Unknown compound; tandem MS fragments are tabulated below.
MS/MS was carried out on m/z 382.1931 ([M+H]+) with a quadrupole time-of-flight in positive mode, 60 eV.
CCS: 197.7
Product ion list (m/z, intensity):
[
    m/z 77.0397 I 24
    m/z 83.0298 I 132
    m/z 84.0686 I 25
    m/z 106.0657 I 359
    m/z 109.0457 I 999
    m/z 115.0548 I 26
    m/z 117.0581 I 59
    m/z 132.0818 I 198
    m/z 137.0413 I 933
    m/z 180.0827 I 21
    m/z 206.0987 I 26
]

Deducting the [M+H]+ adduct from the precursor gives 382.1931 - 1.0073 = 381.1858 Da.
Formula: C22H24FN3O2, +1.5 ppm, RDBE 12 (one of 63 candidates at 10 ppm).
The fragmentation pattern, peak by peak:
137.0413 C8H6FO+, loss of C14H19N3O
109.0457 C7H6F+, loss of C15H19N3O2; fluorobenzyl
Thus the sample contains 3-[4-(3-fluoro-4-methylbenzoyl)piperazin-1-yl]-2,3,4,5-tetrahydro-1H-1-benzazepin-2-one (C22H24FN3O2), drawn as C1CC(N2CCN(C(=O)c3ccc(C)c(F)c3)CC2)C(=O)Nc2ccccc21.
